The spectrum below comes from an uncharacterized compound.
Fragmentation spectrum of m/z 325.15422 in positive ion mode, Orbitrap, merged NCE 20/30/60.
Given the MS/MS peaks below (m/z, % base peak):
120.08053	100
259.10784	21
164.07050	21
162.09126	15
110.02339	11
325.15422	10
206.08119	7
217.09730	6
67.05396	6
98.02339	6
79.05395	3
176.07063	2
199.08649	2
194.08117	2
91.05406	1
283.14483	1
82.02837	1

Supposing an [M+H]+ ion, M works out to 325.15422 - 1.0073 = 324.1469 Da.
Within 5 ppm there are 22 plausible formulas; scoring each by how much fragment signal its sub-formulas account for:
C9H18F2N8O3 -0.2 ppm, 90%
C19H20N2O3 -1.4 ppm, 100%
C16H21FN2O4 -4.9 ppm, 89%
Taking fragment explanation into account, C19H20N2O3 ranks highest (-1.4 ppm; RDBE 11).
Main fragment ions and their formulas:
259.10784 C14H15N2O3+, loss of C5H6
217.09730 C12H13N2O2+, loss of C7H8O
164.07050 C9H10NO2+, loss of C10H11NO
162.09126 C10H12NO+, loss of C9H9NO2
120.08053 C8H10N+, loss of C11H11NO3
110.02339 C5H4NO2+, loss of C14H17NO
67.05396 C5H7+, loss of C14H14N2O3
Fragment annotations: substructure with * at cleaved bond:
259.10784 *C1C(=O)N(CN(C(C)=O)c2ccc(C)cc2)C(=O)C1*
164.07050 *N1C(=O)C2C3C=CC(C3)C2C1=O
162.09126 *CN(C(C)=O)c1ccc(C)cc1
120.08053 *CN(*)c1ccc(C)cc1
Match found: C19H20N2O3 / CC(=O)N(CN1C(=O)C2C3C=CC(C3)C2C1=O)c1ccc(C)cc1
